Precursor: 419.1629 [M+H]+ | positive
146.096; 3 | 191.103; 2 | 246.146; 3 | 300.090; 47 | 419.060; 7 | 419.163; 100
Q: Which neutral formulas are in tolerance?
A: C24H23ClN4O (-1.0 ppm), C14H20F6N6O2 (+1.0 ppm), C10H22F3N10O3P (-2.3 ppm), C21H32ClFOS2 (-2.6 ppm); 88 CHNOPSFCl formulas within 5 ppm
Q: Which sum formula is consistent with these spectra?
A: C24H23ClN4O
Q: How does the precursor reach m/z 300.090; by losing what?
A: C8H9N
Q: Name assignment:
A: 7-(3-chlorophenyl)-2-(4-phenyl-1-piperazinyl)-7,8-dihydro-6H-quinazolin-5-one
Q: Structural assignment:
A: O=C1CC(c2cccc(Cl)c2)Cc2nc(N3CCN(c4ccccc4)CC3)ncc21
Q: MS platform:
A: Orbitrap ID-X
Q: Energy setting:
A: NCE 20%
